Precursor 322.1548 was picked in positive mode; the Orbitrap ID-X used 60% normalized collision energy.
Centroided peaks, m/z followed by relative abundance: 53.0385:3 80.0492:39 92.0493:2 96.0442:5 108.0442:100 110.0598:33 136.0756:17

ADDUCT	[M+H]+
CANDIDATE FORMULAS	C19H19N3O2 (-0.6 ppm), C11H23N5O4S (+1.4 ppm), C14H22F3N3S (-3.5 ppm), C8H21F2N5O6 (+4.8 ppm); 17 CHNOPSFCl formulas within 5 ppm
FORMULA	C19H19N3O2
PRECURSOR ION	C19H20N3O2+
SMILES	CCOc1ncccc1CN(C)C(=O)c1ccc2ccccc2n1
NAME	N-[(2-ETHOXYPYRIDIN-3-YL)METHYL]-N-METHYLQUINOLINE-2-CARBOXAMIDE
